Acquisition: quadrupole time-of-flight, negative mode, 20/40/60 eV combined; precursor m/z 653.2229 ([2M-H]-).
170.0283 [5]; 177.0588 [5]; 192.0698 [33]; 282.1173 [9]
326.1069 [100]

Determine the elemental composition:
C15H21NO5S
Predicted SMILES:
O=C(O)c1ccc(CNS(=O)(=O)CCC2CCOCC2)cc1
